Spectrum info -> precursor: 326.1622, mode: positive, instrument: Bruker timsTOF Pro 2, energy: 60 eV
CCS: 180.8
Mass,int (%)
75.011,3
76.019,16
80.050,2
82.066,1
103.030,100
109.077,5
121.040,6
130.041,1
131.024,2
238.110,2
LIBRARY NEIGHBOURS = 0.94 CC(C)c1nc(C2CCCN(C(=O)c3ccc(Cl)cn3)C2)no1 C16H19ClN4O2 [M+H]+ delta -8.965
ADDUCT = [M+H]+
FORMULA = C17H19N5O2
FRAGMENTS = 121.040 C6H5N2O+, 109.077 C6H9N2+, 103.030 C6H3N2+, 76.019 C5H2N+
SMILES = C1(c2noc(C(C)C)n2)CCCN(C(=O)c2ccc(C#N)cn2)C1
